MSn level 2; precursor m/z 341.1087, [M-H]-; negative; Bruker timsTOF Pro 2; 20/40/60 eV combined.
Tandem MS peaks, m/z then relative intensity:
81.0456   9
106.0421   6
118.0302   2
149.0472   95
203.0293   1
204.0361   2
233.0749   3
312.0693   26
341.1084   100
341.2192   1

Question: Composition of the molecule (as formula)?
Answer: C17H18N4O2S
Question: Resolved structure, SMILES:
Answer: CCOc1ccc(-c2nc(NC(=O)c3cnn(C)c3)sc2C)cc1
Question: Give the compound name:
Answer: N-[4-(4-ethoxyphenyl)-5-methyl-1,3-thiazol-2-yl]-1-methyl-1H-pyrazole-4-carboxamide
